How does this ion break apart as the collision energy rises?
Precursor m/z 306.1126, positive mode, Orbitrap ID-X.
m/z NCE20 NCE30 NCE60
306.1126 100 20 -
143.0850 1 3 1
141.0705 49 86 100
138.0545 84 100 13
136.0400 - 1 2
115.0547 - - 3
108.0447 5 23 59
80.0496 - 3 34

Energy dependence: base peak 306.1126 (C19H16NO3+) at low CE -> 141.0705 (C11H9+) at high CE.
{"adduct": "[M+H]+", "fragments": "141.0705 C11H9+; 138.0545 C7H8NO2+; 108.0447 C6H6NO+; 80.0496 C5H6N+", "formula": "C19H15NO3", "smiles": "O=C(Cc1ccc2ccccc2c1)Nc1ccc2c(c1)OCO2"}
